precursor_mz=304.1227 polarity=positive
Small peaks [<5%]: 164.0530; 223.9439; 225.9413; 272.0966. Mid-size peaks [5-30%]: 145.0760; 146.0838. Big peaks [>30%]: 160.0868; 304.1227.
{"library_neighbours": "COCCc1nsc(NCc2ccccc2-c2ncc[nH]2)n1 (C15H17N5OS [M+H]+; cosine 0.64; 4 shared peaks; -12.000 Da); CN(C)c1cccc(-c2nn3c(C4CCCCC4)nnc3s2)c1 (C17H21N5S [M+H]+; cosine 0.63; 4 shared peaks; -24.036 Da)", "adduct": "[M+H]+", "neutral_mass": "303.1154", "candidate_formulas": "C14H17N5OS (+0.1 ppm), C15H23Cl2NO (-0.8 ppm), C9H21NO10 (-3.7 ppm), C11H15F2N5O3 (+3.7 ppm), C8H20Cl2FN7 (+4.3 ppm); 18 CHNOPSFCl formulas within 5 ppm", "formula": "C14H17N5OS", "precursor_ion": "C14H18N5OS+", "fragments": "272.0966 C13H14N5S+", "smiles": "COCCc1nnc2sc(-c3ccc(N(C)C)cc3)nn12", "instrument": "Orbitrap ID-X", "collision_energy": "20% (normalized)"}
